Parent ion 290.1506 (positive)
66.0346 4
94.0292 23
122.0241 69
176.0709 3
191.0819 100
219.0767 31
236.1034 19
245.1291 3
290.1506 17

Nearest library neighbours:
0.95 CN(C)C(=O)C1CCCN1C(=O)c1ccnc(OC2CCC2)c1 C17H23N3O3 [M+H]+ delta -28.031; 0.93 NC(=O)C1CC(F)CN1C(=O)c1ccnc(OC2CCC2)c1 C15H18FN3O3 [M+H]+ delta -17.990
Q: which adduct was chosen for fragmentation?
[M+H]+
Formulas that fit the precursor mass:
C8H19N9OS (0.0 ppm), C15H19N3O3 (+2.4 ppm), C8H16FN9O2 (+7.7 ppm); 19 CHNOPSFCl formulas within 10 ppm
Predicted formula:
C15H19N3O3
Fragmentation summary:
236.1034 C11H14N3O3+; 219.0767 C11H11N2O3+; 191.0819 C10H11N2O2+; 122.0241 C6H4NO2+; 94.0292 C5H4NO+
Putative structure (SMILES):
NC(=O)C1CCCN1C(=O)c1ccnc(OC2CCC2)c1
Instrument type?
Bruker timsTOF Pro 2
Which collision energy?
20/40/60 eV combined
Collision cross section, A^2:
170.3
